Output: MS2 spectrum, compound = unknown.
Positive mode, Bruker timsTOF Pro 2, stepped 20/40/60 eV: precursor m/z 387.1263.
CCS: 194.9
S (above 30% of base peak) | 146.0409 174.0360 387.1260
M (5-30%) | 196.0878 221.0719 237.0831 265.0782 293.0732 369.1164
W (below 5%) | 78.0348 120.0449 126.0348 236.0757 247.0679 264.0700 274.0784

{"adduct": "[M+H]+", "formula": "C22H15FN4O2", "smiles": "c1(F)cc(C(=O)Nc2cccc(C(=O)Nc3ccccn3)c2)c2ncccc2c1"}
